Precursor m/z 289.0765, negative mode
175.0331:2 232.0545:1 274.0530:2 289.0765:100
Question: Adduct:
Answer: [M-H]-
Question: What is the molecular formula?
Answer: C13H14N4O2S
Question: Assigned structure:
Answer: C(#N)c1c(NC(C)c2ccsc2)n(C)c(=O)n(C)c1=O
Question: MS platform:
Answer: Orbitrap ID-X
Question: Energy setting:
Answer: NCE 20%
